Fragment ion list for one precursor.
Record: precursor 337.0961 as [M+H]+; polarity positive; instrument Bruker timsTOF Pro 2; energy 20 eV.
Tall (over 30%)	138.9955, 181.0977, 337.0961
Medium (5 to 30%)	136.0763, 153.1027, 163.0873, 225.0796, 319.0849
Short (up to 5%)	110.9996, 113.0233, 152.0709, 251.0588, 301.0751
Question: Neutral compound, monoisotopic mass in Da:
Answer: 336.0877
Question: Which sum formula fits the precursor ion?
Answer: C16H18ClN2O4+
Question: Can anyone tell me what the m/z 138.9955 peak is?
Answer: C7H4ClO+
Question: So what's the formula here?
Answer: C16H17ClN2O4
Question: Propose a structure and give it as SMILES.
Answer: O=C(c1ccc(Cl)cc1)N1CCN(C(=O)C2(C(=O)O)CC2)CC1
Question: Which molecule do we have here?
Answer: 1-[4-(4-chlorobenzoyl)piperazine-1-carbonyl]cyclopropane-1-carboxylic acid
